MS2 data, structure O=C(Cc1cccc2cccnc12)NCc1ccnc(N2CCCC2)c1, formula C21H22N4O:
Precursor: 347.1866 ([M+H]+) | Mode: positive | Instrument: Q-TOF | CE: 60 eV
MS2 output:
142.066 = 100 = C10H8N+, 176.119 = 11 = C10H14N3+
177.126 = 10, 162.116 = 7 = C10H14N2+
115.054 = 6, 141.058 = 5 = C10H7N+
148.091 = 5
CCS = 183.3
